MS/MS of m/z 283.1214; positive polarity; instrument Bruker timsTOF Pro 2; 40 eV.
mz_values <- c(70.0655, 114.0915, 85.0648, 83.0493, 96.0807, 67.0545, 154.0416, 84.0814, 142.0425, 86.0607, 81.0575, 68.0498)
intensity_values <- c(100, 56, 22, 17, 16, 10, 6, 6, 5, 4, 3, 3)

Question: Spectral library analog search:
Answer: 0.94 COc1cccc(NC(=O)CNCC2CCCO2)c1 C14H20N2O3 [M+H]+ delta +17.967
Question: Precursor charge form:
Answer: [M+H]+
Question: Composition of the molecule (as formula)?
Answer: C14H19ClN2O2
Question: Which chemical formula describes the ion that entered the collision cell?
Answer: C14H20ClN2O2+
Question: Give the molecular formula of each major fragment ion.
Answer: 154.0416 C8H9ClN+, 114.0915 C6H12NO+, 96.0807 C6H10N+, 85.0648 C5H9O+, 84.0814 C5H10N+, 83.0493 C5H7O+, 70.0655 C4H8N+, 67.0545 C5H7+
Question: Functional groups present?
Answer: amide, secondary amine, benzene ring, aryl chloride
Question: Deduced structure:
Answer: Cc1ccc(Cl)cc1NC(=O)CNCC1CCCO1
